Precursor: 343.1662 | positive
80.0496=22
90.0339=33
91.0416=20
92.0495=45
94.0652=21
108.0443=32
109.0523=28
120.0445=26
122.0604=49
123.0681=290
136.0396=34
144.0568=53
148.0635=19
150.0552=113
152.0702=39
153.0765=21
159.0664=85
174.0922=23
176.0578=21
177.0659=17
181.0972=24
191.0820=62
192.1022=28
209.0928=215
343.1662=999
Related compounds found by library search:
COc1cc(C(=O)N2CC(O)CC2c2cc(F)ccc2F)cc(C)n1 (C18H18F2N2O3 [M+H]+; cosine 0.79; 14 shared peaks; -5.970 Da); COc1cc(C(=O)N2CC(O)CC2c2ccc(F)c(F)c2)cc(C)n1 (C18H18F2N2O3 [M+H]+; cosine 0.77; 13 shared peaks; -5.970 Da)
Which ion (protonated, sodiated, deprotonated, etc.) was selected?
[M+H]+
Monoisotopic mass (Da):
342.1580
What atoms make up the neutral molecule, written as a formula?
C19H22N2O4
Putative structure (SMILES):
COc1cccc(C2CC(O)CN2C(=O)c2cc(C)nc(OC)c2)c1
Instrument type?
Bruker timsTOF Pro 2
Collision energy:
20/40/60 eV combined
CCS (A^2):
177.8
